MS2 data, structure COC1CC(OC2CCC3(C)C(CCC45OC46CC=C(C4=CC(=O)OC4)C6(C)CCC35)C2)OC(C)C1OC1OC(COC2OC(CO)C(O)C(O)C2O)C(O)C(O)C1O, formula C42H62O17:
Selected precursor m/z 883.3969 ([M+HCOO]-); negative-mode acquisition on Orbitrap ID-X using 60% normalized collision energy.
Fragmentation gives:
STRONG (over 30%): 59.013 [C2H3O2-] / 71.013 [C3H3O2-] / 73.029 [C3H5O2-] / 85.029 [C4H5O2-] / 101.024 [C4H5O3-] / 113.024 [C5H5O3-]
MEDIUM (5 to 30%): 69.034 [C4H5O-] / 83.013 [C4H3O2-] / 83.050 [C5H7O-] / 87.009 [C3H3O3-] / 89.024 [C3H5O3-] / 95.013 [C5H3O2-] / 97.029 [C5H5O2-] / 99.008 [C4H3O3-] / 111.045 [C6H7O2-] / 125.024 [C6H5O3-] / 161.060 [C10H9O2-] / 175.076 [C11H11O2-]
